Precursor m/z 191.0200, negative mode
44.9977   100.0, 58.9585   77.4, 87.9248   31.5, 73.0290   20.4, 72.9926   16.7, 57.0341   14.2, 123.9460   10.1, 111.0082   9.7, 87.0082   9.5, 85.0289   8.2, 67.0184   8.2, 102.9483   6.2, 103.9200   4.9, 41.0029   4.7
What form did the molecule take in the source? [M-H]-
Candidate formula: C6H8O7
MS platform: Orbitrap ID-X
Energy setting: NCE 60
